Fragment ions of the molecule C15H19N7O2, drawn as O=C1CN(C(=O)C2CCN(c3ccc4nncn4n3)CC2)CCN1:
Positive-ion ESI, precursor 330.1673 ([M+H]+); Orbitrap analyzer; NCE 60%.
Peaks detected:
mz:55.0541 int:11 | mz:67.0540 int:4 | mz:80.0493 int:5 | mz:82.0649 int:53 | mz:85.0758 int:4 | mz:99.0551 int:7 | mz:120.0805 int:4 | mz:121.0507 int:30 | mz:148.0616 int:100 | mz:174.0776 int:17 | mz:202.1087 int:22 | mz:230.1038 int:4
